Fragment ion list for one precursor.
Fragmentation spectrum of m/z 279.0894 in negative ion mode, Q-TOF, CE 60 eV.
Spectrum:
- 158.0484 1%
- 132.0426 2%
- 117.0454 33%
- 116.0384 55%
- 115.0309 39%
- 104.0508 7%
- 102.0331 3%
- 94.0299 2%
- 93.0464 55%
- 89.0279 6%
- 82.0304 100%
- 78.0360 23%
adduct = [M-H]-
formula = C15H12N4O2
smiles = Cc1onc(-c2ccncc2)c1C(=O)Nc1ccncc1
